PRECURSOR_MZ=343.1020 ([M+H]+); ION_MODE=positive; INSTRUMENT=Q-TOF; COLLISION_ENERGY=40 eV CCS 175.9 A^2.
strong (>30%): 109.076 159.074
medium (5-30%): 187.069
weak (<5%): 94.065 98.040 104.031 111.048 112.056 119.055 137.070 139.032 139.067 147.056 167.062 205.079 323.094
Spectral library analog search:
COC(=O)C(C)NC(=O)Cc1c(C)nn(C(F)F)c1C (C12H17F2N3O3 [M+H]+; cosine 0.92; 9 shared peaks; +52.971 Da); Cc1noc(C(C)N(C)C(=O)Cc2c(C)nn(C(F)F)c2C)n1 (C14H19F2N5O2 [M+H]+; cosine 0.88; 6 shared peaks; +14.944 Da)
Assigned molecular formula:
C14H13F3N4O3
Output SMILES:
Cc1nn(C(F)F)c(C)c1CC(=O)Nc1ccc(F)cc1[N+](=O)[O-]
